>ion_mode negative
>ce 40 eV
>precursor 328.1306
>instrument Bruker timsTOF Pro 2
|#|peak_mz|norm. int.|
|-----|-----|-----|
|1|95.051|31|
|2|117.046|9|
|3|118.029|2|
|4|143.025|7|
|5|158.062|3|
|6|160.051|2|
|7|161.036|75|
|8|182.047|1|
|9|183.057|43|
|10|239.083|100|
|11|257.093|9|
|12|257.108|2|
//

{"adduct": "[M-H]-", "formula": "C17H19N3O4", "rdbe": "10", "groups": "amide; benzene ring; furan", "smiles": "CCc1ccc(C(=O)Nc2ccccc2C(=O)NCCC(N)=O)o1"}
